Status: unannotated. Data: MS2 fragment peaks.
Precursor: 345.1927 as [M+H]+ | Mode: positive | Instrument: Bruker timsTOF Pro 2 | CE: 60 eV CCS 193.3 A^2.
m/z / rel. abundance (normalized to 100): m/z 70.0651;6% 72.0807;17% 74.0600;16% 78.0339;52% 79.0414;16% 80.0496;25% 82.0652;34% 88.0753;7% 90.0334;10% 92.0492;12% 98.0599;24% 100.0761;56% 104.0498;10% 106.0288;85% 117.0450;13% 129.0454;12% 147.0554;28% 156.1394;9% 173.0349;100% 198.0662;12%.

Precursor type [M+H]+; M(neutral) = 345.1927 - 1.0073 = 344.1854 Da.
Taking C18H24N4O3 from the 43 candidates at 10 ppm (+1.7 ppm error, RDBE 9).
Sub-formulas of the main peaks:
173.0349 C9H5N2O2+, loss of C9H20N2O
147.0554 C8H7N2O+, loss of C10H18N2O2
100.0761 C5H10NO+, loss of C13H15N3O2; methylene-morpholinium
98.0599 C5H8NO+, loss of C13H17N3O2
82.0652 C5H8N+, loss of C13H17N3O3
80.0496 C5H6N+, loss of C13H19N3O3
79.0414 C5H5N+, loss of C13H20N3O3
78.0339 C5H4N+, loss of C13H21N3O3
72.0807 C4H10N+, loss of C14H15N3O3
Note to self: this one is CC(C)CN1CCOC(CNC(=O)c2cc(-c3cccnc3)on2)C1, C18H24N4O3.
FYI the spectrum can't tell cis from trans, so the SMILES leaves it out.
